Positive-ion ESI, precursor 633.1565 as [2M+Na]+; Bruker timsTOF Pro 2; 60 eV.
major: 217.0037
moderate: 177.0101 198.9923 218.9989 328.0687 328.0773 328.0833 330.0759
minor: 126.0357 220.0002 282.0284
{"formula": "C14H15N3O3S", "smiles": "O=C(O)CCN(C(=O)c1cc(-c2cccs2)[nH]n1)C1CC1"}
